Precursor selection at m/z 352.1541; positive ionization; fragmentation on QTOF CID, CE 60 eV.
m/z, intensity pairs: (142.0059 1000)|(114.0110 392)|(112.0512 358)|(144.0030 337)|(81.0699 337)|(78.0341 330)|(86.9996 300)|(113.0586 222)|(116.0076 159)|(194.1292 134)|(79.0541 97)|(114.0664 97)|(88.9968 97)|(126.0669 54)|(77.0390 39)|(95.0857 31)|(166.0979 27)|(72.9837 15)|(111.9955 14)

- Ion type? [M+H]+
- From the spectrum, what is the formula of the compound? C16H22ClN5O2
- Enter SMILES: Cn1cc(Cl)cc1C(=O)NC1CCCCC1Cc1n[nH]c(=O)n1C
